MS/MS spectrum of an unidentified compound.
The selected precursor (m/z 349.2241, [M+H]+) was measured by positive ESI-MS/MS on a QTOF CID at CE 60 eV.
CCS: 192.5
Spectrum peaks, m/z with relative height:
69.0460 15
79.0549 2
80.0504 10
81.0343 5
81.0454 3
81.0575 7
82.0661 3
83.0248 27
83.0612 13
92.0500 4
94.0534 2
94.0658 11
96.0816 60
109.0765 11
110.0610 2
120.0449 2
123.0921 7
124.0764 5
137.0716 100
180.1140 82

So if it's [M+H]+, the molecule itself is 349.2241 - 1.0073 = 348.2168 Da.
Accurate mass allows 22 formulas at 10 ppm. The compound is C18H28N4O3 (+2.0 ppm, 7 rings plus double bonds).
Main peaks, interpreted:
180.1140 C9H14N3O+, loss of C9H15NO2
137.0716 C7H9N2O+, loss of C11H20N2O2
96.0816 C6H10N+, loss of C12H19N3O3
94.0658 C6H8N+, loss of C12H21N3O3
83.0612 C4H7N2+, loss of C14H22N2O3
83.0248 C3H3N2O+, loss of C15H26N2O2
69.0460 C3H5N2+, loss of C15H24N2O3
Structure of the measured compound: 2-[4-(3-methyl-1,2,4-oxadiazol-5-yl)piperidin-1-yl]-1-(octahydro-2H-1,4-benzoxazin-4-yl)ethan-1-one, C18H28N4O3, Cc1noc(C2CCN(CC(=O)N3CCOC4CCCCC43)CC2)n1.
